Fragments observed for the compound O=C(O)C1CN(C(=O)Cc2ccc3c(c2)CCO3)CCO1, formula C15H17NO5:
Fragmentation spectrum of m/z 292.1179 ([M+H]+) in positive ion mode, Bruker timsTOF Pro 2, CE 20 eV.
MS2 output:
MZ                  relative abundance
292.1185            755
246.1132            101
133.0655            1000
132.0660            853
86.0600             138
